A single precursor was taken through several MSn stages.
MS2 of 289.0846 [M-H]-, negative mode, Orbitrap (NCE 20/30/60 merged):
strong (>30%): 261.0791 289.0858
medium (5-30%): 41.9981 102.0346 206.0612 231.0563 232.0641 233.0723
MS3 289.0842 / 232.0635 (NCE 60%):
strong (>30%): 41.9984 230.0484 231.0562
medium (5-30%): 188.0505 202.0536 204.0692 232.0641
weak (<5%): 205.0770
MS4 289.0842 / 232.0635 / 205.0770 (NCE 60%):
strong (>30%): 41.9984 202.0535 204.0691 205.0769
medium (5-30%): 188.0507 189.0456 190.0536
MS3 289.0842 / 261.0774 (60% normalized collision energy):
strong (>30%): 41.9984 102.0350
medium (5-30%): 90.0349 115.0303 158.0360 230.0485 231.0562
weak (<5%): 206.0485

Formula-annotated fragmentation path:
C15H9N6O-, minus N2 gives C15H9N4O-
What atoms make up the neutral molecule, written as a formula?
C15H10N6O
Identify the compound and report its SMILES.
N#Cc1cccc(C(=O)Nc2cccc(-c3nn[nH]n3)c2)c1
Compound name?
3-Cyano-N-[3-(1H-tetrazol-5-yl)-phenyl]-benzamide
